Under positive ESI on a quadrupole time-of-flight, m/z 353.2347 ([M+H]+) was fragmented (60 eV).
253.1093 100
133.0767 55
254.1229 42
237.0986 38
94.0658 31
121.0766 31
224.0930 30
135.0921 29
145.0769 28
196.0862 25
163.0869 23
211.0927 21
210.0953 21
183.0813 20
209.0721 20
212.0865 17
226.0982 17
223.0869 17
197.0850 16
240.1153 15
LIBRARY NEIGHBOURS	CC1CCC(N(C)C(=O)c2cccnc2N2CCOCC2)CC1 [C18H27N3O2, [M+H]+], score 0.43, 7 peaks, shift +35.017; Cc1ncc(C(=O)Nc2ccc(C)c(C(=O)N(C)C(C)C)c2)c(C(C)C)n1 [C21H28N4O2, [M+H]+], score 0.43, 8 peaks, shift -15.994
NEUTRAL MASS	352.2263
FORMULA	C21H28N4O
PRECURSOR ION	C21H29N4O+
FRAGMENTS	253.1093 C14H13N4O+; 133.0767 C8H9N2+; 94.0658 C6H8N+
RDBE	10
SMILES	CC(C)(C)N1CCN(C(=O)c2cnc(C)nc2C(C)C)c2ccccc21
